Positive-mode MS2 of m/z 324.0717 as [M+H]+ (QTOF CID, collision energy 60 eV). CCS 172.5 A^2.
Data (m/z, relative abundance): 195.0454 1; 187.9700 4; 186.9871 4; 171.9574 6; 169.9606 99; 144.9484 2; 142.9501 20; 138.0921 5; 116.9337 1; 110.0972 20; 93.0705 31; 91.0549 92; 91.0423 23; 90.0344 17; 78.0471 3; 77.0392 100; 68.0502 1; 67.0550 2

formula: C14H18BrN3O
smiles: NC1CC2CC(C(=O)NCc3ccc(Br)cn3)CC12
